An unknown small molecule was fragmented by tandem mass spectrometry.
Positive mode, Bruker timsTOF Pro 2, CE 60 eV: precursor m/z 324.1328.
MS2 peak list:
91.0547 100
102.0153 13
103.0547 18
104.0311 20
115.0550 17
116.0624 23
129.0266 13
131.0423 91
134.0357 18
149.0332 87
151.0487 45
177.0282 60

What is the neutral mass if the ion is [M+H]+? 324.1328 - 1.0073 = 323.1255 Da.
Mass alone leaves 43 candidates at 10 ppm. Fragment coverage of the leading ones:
C14H21F3NO2P -2.1 ppm, 97%
C16H16F3N3O +3.0 ppm, 100%
C14H13N9O +3.8 ppm, 94%
C11H17N9OS -6.7 ppm, 100%
Equally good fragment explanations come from C16H16F3N3O and C11H17N9OS. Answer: C16H16F3N3O, with +3.0 ppm error and RDBE 9.
Reading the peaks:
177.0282 C6H4F3N2O+, loss of C10H13N
151.0487 C5H6F3N2+, loss of C11H11NO
149.0332 C5H4F3N2+, loss of C11H13NO
134.0357 C6H4N3O+, loss of C10H13F3
103.0547 C8H7+, loss of C8H10F3N3O
91.0547 C7H7+, loss of C9H10F3N3O
Interpreted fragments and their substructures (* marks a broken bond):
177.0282 *C(=O)c1c(C(F)(F)F)cnn1C
151.0487 *c1c(C(F)(F)F)cnn1C
149.0332 *c1c(C(F)(F)F)cnn1C
134.0357 *CNC(=O)c1c(*)cnn1C
Record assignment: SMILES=Cn1ncc(C(F)(F)F)c1C(=O)NCC1(c2ccccc2)CC1; formula=C16H16F3N3O
